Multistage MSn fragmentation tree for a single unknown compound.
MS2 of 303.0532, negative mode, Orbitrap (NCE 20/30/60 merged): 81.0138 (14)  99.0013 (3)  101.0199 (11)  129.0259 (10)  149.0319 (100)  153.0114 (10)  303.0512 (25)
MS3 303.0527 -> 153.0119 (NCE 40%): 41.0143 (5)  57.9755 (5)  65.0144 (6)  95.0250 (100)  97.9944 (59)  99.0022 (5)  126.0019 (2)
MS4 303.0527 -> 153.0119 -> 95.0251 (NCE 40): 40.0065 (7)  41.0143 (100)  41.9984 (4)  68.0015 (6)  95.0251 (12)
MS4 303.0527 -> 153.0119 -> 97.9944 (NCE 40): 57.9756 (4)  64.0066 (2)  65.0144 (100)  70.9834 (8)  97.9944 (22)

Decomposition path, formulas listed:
C11H10F3N4OS- -(C5H5F3N2)-> C6H5N2OS- -(C2H2S)-> C4H3N2O-
C11H10F3N4OS- -(C5H5F3N2)-> C6H5N2OS- -(C3H3O)-> C3H2N2S-
Q: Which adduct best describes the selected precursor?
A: [M-H]-
Q: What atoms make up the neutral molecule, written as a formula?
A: C11H11F3N4OS
Q: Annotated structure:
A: Cc1cc(C(F)(F)F)nn1CCC(=O)Nc1nccs1
